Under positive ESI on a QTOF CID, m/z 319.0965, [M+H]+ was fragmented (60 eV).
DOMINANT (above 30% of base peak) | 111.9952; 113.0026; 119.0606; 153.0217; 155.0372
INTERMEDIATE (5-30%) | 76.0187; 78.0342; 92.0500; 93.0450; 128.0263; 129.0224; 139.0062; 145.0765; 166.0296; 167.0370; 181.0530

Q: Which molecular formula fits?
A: C15H15ClN4O2
Q: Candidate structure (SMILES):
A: O=C(O)c1cccc(N2CCN(c3ncccc3Cl)CC2)n1
